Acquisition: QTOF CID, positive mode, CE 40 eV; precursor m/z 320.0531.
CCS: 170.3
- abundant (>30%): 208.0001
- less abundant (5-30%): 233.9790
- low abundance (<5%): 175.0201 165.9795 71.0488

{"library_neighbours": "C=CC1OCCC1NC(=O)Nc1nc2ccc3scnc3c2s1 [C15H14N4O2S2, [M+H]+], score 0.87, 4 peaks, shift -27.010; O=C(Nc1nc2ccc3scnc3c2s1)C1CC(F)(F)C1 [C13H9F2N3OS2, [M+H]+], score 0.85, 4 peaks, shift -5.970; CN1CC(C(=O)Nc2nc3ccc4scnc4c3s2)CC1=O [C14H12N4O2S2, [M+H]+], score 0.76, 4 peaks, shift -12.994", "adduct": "[M+H]+", "candidate_formulas": "C9H8F3N7OS (-1.5 ppm), C14H13N3O2S2 (+2.8 ppm), C12H10N5O4P (-3.8 ppm), C11H17ClF3NS2 (+4.8 ppm); 76 CHNOPSFCl formulas within 10 ppm", "formula": "C14H13N3O2S2", "fragments": "233.9790 C9H4N3OS2+; 208.0001 C8H6N3S2+", "smiles": "O=C(CC1CCCO1)Nc1nc2ccc3scnc3c2s1"}
